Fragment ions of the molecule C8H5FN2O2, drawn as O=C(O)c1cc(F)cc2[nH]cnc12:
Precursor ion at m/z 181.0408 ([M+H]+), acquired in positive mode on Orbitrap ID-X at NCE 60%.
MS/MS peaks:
57.0132(3.9)
81.0131(12.3)
98.0397(8.5)
105.0443(5.1)
108.0240(100.0)
125.0506(6.7)
126.0345(16.1)
133.0393(3.4) = C7H5N2O+
135.0349(58.6) = C7H4FN2+
153.0454(27.0) = C7H6FN2O+
181.0405(11.8) = C8H6FN2O2+
